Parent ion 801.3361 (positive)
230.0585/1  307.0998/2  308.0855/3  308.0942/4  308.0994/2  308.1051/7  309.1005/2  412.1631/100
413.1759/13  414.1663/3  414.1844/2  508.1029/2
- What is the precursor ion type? [2M+Na]+
- What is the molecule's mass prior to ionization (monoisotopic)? 389.1739
- So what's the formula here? C23H23N3O3
- What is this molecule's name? 3-{[4-(1-phenylethoxy)phenyl]formamido}-N-(pyridin-3-yl)propanamide
- SMILES: CC(Oc1ccc(C(=O)NCCC(=O)Nc2cccnc2)cc1)c1ccccc1
- Which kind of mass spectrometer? Bruker timsTOF Pro 2
- Collision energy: 60 eV
- CCS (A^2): 276.8
